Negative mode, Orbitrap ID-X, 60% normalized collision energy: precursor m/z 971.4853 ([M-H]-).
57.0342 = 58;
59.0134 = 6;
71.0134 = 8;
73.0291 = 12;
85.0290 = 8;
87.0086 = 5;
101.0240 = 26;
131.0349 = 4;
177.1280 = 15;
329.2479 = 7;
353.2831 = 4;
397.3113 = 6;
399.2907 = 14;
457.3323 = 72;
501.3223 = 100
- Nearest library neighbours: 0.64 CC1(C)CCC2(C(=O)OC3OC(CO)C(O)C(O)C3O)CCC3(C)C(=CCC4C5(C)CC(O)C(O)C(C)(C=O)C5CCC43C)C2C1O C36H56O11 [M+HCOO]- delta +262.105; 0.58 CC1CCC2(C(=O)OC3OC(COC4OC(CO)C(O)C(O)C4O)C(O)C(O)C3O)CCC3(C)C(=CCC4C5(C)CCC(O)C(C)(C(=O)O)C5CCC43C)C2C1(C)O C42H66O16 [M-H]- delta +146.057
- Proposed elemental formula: C48H76O20
- Lost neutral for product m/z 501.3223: C18H30O14
- Which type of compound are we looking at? Lipids and lipid-like molecules > Steroids and steroid derivatives
- Natural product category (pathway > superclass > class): Terpenoids / Triterpenoids
- What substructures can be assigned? carboxylic acid, ester, alcohol, glycoside, steroid-type tetracycle
- Compound: Isochiisanoside
- Structure, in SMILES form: C=C(C)C1CCC2(C(=O)OC3OC(COC4OC(CO)C(OC5OC(C)C(O)C(O)C5O)C(O)C4O)C(O)C(O)C3O)CCC3(C)C(CC(O)C4C5(C)C(CC(=O)O)OC(C)(C)C5CCC43C)C12
- Family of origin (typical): Araliaceae
